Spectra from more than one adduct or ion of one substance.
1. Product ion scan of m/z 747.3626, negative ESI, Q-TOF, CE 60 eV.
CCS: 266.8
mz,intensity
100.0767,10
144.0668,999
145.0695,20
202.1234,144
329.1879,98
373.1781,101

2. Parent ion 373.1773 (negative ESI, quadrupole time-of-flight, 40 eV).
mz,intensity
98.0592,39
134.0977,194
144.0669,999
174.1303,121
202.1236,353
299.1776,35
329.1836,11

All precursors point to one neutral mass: 374.1849 from 747.3626 as [2M-H]-; 374.1846 from 373.1773 as [M-H]-.
Q: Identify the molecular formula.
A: C20H26N2O5
Q: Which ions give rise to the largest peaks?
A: from the [M-H]- precursor, 202.1236 C13H16NO-, 174.1303 C12H16N-, 144.0669 C6H10NO3-, 134.0977 C9H12N-, 98.0592 C5H8NO-
Q: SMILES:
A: CC(C)c1ccc(N2CCC(C(=O)N3CCOC(CC(=O)O)C3)C2=O)cc1
